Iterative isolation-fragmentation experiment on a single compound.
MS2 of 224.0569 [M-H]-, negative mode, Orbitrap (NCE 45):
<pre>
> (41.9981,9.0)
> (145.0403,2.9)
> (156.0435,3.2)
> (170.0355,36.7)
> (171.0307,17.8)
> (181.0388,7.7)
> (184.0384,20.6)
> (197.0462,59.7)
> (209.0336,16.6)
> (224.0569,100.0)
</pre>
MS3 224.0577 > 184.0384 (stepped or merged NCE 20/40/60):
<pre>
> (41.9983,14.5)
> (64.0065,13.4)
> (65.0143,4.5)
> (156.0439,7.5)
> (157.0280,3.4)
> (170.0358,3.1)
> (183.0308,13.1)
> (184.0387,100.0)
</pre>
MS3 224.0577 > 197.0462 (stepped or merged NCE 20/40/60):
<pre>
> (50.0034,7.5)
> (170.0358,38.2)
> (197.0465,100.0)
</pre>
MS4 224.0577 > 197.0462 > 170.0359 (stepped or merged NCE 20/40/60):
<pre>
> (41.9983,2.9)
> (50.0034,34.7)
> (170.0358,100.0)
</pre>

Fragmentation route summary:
C11H6N5O- -(C2H2N)-> C9H4N4O-
C11H6N5O- -(CHN)-> C10H5N4O- -(CHN)-> C9H4N3O-
formula: C11H7N5O
smiles: Cc1nn2c([nH]c(=O)c3cccnc32)c1C#N
name: KDM4D-IN-1
